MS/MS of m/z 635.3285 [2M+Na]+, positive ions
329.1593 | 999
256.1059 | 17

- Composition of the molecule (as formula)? C15H22N4O3
- Fragment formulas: 329.1593 C15H22N4NaO3+
- Identify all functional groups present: amide
- SMILES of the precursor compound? CCNC(=O)C1(NC(=O)c2cnc(OCC)cn2)CCCC1
- Title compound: 5-ethoxy-N-[1-(ethylcarbamoyl)cyclopentyl]pyrazine-2-carboxamide
- MS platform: Bruker timsTOF Pro 2
- Collision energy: 20/40/60 eV combined
- CCS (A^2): 264.3
